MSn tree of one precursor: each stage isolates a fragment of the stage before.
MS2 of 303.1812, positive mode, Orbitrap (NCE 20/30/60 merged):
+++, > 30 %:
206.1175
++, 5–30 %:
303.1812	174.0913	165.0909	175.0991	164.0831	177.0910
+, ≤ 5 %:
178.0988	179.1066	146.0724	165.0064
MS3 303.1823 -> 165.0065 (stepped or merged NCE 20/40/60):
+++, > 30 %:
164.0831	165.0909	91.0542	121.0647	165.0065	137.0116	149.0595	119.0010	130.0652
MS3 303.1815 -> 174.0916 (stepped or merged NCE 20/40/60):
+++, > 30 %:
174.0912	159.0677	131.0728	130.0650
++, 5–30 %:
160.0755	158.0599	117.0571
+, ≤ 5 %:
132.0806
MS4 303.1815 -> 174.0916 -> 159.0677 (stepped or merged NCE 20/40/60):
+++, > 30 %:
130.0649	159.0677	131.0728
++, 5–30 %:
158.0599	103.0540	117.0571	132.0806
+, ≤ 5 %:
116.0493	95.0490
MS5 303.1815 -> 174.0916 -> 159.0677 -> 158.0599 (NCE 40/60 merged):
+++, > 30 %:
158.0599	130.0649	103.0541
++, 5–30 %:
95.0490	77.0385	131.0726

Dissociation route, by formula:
C16H23N4O2+ -(C5H11N3O)-> C11H12NO+ -(CH3)-> C10H9NO+ -(H)-> C10H8NO+
What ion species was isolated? [M+H]+. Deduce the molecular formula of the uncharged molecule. C16H22N4O2. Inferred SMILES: n1(C)c(C)nnc1CN1CCc2cc(OC)c(OC)cc2C1.
